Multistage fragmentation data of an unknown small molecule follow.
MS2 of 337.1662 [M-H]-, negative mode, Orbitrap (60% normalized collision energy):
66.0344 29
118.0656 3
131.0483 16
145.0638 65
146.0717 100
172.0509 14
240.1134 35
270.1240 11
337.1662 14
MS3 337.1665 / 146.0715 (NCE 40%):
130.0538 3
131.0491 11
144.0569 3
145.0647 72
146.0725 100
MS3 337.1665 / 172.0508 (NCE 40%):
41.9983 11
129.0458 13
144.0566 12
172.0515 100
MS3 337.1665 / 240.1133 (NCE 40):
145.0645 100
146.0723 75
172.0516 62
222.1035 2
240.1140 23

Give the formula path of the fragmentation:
C19H21N4O2-, minus C11H13NO2 gives C8H8N3-
C19H21N4O2-, minus C10H15NO gives C9H6N3O-
C19H21N4O2-, minus C5H7NO gives C14H14N3O-
Candidate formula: C19H22N4O2. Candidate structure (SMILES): Cc1nc2ccc(NC(=O)CC3(n4cccc4)CCOCC3)cc2[nH]1.
